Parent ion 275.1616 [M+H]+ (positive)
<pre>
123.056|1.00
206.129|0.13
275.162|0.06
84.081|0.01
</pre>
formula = C13H18N6O
fragments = 206.129 C11H16N3O+, 123.056 C6H7N2O+
smiles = Cc1c(C(=O)N2CCCC(n3ccnn3)C2)cnn1C
instrument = Bruker timsTOF Pro 2
collision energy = 20 eV
ccs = 159.6
